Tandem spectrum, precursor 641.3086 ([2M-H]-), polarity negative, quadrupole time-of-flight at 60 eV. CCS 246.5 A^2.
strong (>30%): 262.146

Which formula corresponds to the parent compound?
C17H23NO5
Exercise: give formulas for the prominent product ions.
262.146 C15H20NO3-
Present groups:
carboxylic acid; amide; benzene ring
Canonical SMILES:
c1(C)cc(C(=O)N2CCOCCC2C)cc(C)c1OCC(=O)O
Name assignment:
2-[2,6-dimethyl-4-(5-methyl-1,4-oxazepane-4-carbonyl)phenoxy]acetic acid
